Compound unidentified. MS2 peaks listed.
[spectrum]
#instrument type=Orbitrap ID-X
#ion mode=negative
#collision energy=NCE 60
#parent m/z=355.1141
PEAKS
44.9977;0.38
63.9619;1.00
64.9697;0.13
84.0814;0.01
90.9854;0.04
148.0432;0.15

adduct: [M+HCOO]-
formula: C12H20F2N2O3S
smiles: O=C(NC1CCC(F)(F)CC1)N1CCCS(=O)(=O)CC1
